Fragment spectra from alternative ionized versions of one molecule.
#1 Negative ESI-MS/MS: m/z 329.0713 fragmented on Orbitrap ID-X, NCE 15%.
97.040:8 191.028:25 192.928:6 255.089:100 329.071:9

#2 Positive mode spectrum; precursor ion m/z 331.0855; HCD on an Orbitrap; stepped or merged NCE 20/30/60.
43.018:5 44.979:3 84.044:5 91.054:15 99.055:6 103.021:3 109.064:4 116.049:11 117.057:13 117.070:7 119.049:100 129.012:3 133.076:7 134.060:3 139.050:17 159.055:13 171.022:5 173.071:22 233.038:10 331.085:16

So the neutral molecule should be 330.0786 from 329.0713 as [M-H]-; 330.0782 from 331.0855 as [M+H]+.
- Identify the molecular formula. C15H14N4O3S
- Major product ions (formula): from the [M-H]- precursor, 191.028 C9H7N2OS-, 97.040 C4H5N2O-
- Suggested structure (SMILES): c1(-c2ccccc2C)nnc(SCC(=O)Nc2cc(C)on2)o1
